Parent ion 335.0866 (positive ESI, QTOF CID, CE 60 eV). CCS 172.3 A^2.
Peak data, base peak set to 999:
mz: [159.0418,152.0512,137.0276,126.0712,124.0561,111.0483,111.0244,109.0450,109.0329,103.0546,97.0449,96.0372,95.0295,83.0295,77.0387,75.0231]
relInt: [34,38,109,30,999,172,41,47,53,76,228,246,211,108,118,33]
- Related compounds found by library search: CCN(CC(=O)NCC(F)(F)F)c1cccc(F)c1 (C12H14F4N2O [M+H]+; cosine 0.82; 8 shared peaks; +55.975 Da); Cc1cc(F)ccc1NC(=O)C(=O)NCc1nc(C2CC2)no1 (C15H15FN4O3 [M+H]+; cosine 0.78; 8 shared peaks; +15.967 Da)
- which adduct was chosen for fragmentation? [M+H]+
- What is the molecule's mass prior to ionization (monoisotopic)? 334.0787
- Predicted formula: C16H15FN2O3S
- Fragment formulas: 124.0561 C7H7FN+; 97.0449 C6H6F+; 96.0372 C6H5F+; 95.0295 C6H4F+; 77.0387 C6H5+
- What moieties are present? sulfone; urea; benzene ring; aryl fluoride
- Suggested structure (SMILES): CN(C(=O)NC1CS(=O)(=O)c2ccccc21)c1ccc(F)cc1
